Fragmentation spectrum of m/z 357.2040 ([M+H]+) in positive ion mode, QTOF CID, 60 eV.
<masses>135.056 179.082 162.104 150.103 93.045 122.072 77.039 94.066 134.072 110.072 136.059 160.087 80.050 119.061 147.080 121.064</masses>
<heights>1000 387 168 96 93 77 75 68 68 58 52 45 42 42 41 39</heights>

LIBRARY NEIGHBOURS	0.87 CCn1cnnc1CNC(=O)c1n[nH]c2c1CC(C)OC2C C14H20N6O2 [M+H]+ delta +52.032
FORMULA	C18H24N6O2
PRECURSOR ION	C18H25N6O2+
GROUPS	amide; pyrazole
SMILES	CC1Cc2c(C(=O)NCc3nnc(C4CC4)n3C3CC3)n[nH]c2C(C)O1
